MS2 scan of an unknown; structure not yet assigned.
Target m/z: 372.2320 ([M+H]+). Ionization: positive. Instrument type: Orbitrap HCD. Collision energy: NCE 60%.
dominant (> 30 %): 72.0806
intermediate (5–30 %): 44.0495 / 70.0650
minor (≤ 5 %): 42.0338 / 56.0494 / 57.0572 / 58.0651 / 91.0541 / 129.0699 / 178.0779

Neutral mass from [M+H]+: 372.2320 - 1.0073 = 371.2247 Da.
Got 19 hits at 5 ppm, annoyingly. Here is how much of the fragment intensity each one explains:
C26H29NO -0.5 ppm, 100%
C16H27F2N7O +0.6 ppm, 100%
C21H29F4N +3.0 ppm, 99%
C23H30FNO2 -3.6 ppm, 100%
C19H26FN7 +3.6 ppm, 100%
Fragment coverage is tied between C26H29NO and C19H26FN7; the assignment is C26H29NO (-0.5 ppm, RDBE 13).
Main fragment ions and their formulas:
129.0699 C10H9+, loss of C16H21NO
72.0806 C4H10N+, loss of C22H20O
70.0650 C4H8N+, loss of C22H22O
57.0572 C3H7N+, loss of C23H23O
44.0495 C2H6N+, loss of C24H24O
42.0338 C2H4N+, loss of C24H26O
Fragment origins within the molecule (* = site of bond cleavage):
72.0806 *CCN(C)C
70.0650 *CCN(C)C
57.0572 *CN(C)C
Chemotaxonomic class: Phenylpropanoids and polyketides > Stilbenes
Structure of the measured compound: tamoxifen, C26H29NO, CCC(=C(c1ccccc1)c1ccc(OCCN(C)C)cc1)c1ccccc1.
